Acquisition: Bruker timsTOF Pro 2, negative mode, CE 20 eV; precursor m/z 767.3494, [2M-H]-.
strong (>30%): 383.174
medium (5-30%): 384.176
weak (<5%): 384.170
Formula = C20H24N4O4
Precursor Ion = C40H47N8O8-
